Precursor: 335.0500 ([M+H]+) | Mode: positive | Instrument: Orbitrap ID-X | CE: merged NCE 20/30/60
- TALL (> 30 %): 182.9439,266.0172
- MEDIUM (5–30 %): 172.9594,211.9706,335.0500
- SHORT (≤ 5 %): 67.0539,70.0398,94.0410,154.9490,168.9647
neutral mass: 334.0429
fragments: 266.0172 C12H13BrNO+; 211.9706 C8H7BrNO+; 182.9439 C7H4BrO+
formula: C14H15BrN4O
groups: amide, benzene ring, piperidine, aryl bromide
smiles: O=C(c1cccc(Br)c1)N1CCC(n2ccnn2)CC1
